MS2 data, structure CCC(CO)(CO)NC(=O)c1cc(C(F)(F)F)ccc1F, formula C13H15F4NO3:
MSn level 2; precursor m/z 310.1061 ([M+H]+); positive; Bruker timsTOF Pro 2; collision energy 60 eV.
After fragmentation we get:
| m/z | rel. int. |
|---|---|
| 113.0202 | 41 |
| 143.0100 | 28 |
| 163.0170 | 999 |
| 170.0219 | 54 |
| 190.0279 | 49 |
| 191.0125 | 681 |
Ion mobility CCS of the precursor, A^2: 162.9
